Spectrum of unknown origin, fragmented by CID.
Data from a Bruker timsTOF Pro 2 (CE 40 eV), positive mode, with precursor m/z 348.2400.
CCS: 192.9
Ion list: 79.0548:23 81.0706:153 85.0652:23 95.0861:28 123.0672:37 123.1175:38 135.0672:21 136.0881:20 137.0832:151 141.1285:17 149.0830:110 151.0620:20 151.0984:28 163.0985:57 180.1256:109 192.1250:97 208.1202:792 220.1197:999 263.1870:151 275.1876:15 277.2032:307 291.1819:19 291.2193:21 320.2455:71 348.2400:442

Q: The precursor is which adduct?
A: [M+H]+
Q: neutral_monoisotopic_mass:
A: 347.2321
Q: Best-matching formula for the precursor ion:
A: C18H30N5O2+
Q: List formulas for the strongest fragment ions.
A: 277.2032 C15H25N4O+, 220.1197 C10H14N5O+, 208.1202 C9H14N5O+
Q: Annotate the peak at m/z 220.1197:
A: C10H14N5O+
Q: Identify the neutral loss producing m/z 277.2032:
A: C3H5NO
Q: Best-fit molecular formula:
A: C18H29N5O2
Q: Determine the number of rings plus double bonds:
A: 7
Q: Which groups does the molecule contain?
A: lactam, aniline nitrogen, piperazine, pyrimidine
Q: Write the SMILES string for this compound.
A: CC(C)C1OCCCC1CNc1cc(N2CCN(C)C(=O)C2)ncn1
